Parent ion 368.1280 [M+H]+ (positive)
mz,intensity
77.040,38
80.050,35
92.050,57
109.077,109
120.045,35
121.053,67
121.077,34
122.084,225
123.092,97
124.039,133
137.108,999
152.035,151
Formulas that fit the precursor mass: C16H18F5NO3 (+0.1 ppm), C16H27ClFNOS2 (+0.2 ppm), C16H21N3O5S (+1.4 ppm), C14H23F2N3O2S2 (+2.0 ppm), C21H21NO3S (-9.5 ppm); 101 CHNOPSFCl formulas within 10 ppm. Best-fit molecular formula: C16H21N3O5S. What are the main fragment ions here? 152.035 C7H6NO3+, 137.108 C8H13N2+, 124.039 C6H6NO2+, 123.092 C7H11N2+, 122.084 C7H10N2+, 121.053 C7H7NO+, 109.077 C6H9N2+, 92.050 C6H6N+. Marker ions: 77.040 = phenyl. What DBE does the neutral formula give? 8. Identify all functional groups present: carboxylic acid; methoxy; aniline nitrogen; sulfonamide; benzene ring; pyrazole. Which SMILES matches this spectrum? CCc1nn(C)c(CC)c1S(=O)(=O)Nc1cc(C(=O)O)ccc1OC. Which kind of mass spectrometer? Bruker timsTOF Pro 2. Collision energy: 60 eV. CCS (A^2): 180.6.
